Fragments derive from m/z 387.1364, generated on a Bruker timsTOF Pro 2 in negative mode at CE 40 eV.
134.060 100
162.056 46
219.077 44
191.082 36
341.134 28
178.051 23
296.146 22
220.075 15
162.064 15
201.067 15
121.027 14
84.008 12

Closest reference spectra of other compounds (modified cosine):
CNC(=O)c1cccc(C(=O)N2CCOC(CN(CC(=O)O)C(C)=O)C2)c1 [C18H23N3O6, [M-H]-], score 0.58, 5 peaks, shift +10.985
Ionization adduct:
[M+HCOO]-
What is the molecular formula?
C19H19FN2O3
What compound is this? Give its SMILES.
CNC(=O)c1cccc(C(=O)N2CC(O)CC2c2ccc(F)cc2)c1
